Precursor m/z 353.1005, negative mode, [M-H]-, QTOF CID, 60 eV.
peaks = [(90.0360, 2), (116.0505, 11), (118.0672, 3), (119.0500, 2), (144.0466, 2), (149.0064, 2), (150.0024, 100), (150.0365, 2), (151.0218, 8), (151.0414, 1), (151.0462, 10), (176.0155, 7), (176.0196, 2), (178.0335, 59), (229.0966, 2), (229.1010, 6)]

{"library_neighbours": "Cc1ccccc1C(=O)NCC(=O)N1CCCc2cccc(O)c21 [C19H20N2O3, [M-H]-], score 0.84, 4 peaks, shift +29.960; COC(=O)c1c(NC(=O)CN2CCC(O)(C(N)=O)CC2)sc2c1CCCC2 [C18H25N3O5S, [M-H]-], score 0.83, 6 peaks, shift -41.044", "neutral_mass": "354.1072", "formula": "C16H22N2O3S2", "fragments": "178.0335 C9H8NOS-, 151.0462 C8H9NS-", "smiles": "CSCC(=O)Nc1sc2c(c1C(=O)N1CCOCC1)CCCC2"}
